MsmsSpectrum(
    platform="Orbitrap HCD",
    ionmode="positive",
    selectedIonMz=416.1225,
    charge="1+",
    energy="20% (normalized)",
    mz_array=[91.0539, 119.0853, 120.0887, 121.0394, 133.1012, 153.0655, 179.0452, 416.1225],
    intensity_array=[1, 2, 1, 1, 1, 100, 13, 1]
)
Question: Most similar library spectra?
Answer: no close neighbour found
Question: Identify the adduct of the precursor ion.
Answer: [M+H]+
Question: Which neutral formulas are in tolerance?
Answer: C16H14FN9O4 (-0.1 ppm), C14H16F3N9OS (+0.4 ppm), C21H16F3N3O3 (+2.0 ppm), C19H18F5N3S (+2.6 ppm); 103 CHNOPSFCl formulas within 5 ppm
Question: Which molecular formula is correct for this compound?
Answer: C21H16F3N3O3
Question: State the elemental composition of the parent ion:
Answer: C21H17F3N3O3+
Question: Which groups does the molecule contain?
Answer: amide; imide; methoxy; urea; benzene ring; pyridine; trifluoromethyl
Question: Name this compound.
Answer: S1P1 Agonist III
Question: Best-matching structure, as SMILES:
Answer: COc1ccncc1C(=O)NC(=O)Nc1ccc(-c2ccccc2)c(C(F)(F)F)c1
